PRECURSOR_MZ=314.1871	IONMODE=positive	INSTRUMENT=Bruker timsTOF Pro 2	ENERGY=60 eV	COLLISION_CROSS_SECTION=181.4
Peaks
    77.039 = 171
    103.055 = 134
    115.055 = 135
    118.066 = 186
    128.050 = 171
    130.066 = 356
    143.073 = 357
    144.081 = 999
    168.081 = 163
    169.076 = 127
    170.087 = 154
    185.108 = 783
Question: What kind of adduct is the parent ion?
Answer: [M+H]+
Question: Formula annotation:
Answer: C18H23N3O2
Question: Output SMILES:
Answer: Cc1nn(-c2ccccc2)c(C)c1CC(=O)N1CCOCC1C
Question: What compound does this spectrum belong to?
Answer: 2-(3,5-dimethyl-1-phenyl-1H-pyrazol-4-yl)-1-(3-methylmorpholin-4-yl)ethan-1-one
